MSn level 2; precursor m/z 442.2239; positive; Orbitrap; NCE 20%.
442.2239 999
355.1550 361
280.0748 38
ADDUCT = [M+H]+
NEUTRAL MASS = 441.2165
CANDIDATE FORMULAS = C26H27N5O2 (+0.3 ppm), C20H32ClF4N3O (-0.9 ppm), C23H31ClF3N3 (+1.7 ppm), C21H28ClN9 (+2.3 ppm), C14H30F2N9O3P (-2.5 ppm); 53 CHNOPSFCl formulas within 5 ppm
FORMULA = C26H27N5O2
FRAGMENTS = 355.1550 C22H19N4O+
NEUTRAL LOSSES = C4H9NO (morpholine) to 355.1550
SMILES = N1(CCCNC(=O)c2cc(-c3ccccc3)nc3n[nH]c(-c4ccccc4)c23)CCOCC1
NAME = N-[3-(MORPHOLIN-4-YL)PROPYL]-3,6-DIPHENYL-2H-PYRAZOLO[3,4-B]PYRIDINE-4-CARBOXAMIDE
